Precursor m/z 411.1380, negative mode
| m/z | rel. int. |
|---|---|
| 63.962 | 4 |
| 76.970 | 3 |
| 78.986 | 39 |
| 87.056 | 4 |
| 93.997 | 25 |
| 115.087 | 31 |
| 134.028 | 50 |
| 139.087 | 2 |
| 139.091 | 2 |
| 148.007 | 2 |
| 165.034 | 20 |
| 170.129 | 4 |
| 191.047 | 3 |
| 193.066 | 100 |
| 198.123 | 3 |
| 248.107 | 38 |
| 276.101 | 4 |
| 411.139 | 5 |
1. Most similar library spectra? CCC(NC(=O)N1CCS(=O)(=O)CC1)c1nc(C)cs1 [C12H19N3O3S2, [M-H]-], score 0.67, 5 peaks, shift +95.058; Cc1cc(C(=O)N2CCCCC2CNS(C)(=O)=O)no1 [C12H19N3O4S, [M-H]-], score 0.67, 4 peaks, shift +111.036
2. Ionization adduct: [M-H]-
3. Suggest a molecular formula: C14H28N4O6S2
4. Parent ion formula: C14H27N4O6S2-
5. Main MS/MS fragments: 248.107 C9H18N3O3S-; 134.028 C4H8NO2S-; 78.986 CH3O2S-
6. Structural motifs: amide, sulfonamide
7. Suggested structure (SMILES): CC(NS(C)(=O)=O)C(=O)NC1CC(N(C)C(=O)C(C)(C)NS(C)(=O)=O)C1
8. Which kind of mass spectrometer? Bruker timsTOF Pro 2
9. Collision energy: 40 eV
10. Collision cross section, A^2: 185.7
